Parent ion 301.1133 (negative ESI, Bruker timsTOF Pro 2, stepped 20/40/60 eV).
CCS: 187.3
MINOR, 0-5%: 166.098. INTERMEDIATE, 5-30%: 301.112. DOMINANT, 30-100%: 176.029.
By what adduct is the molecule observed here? [M-H]-. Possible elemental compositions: C15H24ClO2P (+1.1 ppm), C15H18N4OS (+1.5 ppm), C14H22O5S (+5.9 ppm), C9H18ClF3N6 (-9.2 ppm), C8H23N4O4PS (+9.3 ppm); 40 CHNOPSFCl formulas within 10 ppm. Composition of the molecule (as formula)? C15H18N4OS. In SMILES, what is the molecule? CC1CCCC1NC(=O)Nc1nc(-c2ccccc2)ns1.
